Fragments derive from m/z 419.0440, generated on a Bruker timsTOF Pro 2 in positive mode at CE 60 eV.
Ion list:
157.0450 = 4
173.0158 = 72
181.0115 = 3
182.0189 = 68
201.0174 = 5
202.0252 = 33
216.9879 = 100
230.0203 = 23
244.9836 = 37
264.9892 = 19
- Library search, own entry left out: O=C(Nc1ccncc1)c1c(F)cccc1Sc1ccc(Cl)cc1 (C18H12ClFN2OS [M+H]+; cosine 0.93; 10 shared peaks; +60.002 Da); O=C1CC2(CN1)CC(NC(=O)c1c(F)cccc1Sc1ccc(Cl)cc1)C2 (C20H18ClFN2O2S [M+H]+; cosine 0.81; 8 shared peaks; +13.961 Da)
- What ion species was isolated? [M+H]+
- Candidate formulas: C15H9Cl2FN10 (-1.3 ppm), C20H13ClF2N2O2S (+3.1 ppm), C12H14F3N2O9P (-5.2 ppm), C15H16FN2O7PS (-7.8 ppm), C22H8F2N2O5 (-8.1 ppm); 317 CHNOPSFCl formulas within 10 ppm
- Formula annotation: C20H13ClF2N2O2S
- Any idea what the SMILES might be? NC(=O)c1cc(NC(=O)c2c(F)cccc2Sc2ccc(Cl)cc2)ccc1F
